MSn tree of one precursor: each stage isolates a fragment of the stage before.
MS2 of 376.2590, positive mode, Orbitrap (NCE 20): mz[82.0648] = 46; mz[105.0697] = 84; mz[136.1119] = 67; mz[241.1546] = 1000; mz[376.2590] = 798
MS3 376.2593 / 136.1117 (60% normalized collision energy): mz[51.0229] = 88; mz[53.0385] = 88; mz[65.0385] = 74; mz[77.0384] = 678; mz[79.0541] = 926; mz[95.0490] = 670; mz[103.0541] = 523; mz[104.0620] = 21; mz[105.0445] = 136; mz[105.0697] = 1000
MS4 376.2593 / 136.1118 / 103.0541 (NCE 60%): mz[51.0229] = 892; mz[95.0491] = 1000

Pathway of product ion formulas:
C21H34N3O3+, minus C12H20N2O3 gives C9H14N+, minus CH7N gives C8H7+
{"adduct": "[M+H]+", "formula": "C21H33N3O3", "smiles": "C1COCCN1C1(CNC(=O)N(C)Cc2cccc(C)c2)CC(OCC)C1"}
